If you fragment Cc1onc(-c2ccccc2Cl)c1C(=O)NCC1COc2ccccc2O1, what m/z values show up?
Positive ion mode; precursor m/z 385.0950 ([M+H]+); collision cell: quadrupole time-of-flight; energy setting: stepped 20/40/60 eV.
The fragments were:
MZ  norm. int.
178.0064  1.00
220.0169  0.30
150.0114  0.23
385.0957  0.13
111.0001  0.05
123.0001  0.05
CCS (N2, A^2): 184.5
